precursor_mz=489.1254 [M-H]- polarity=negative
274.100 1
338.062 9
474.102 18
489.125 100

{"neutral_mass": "490.1345", "candidate_formulas": "C12H27ClF3N6O7P (+1.5 ppm), C22H26N4O5S2 (-3.6 ppm), C17H25Cl2FN10S (-3.8 ppm), C22H23F5N2O3S (-4.6 ppm); 225 CHNOPSFCl formulas within 5 ppm", "formula": "C22H26N4O5S2", "fragments": "474.102 C21H22N4O5S2-", "neutral_losses": "CH3 (a methyl radical) to 474.102", "smiles": "COc1ccc(NS(=O)(=O)c2cc(-c3nc(C)c(C(=O)N4CCCC4)s3)n(C)c2)c(OC)c1", "instrument": "Orbitrap ID-X", "collision_energy": "20% (normalized)"}
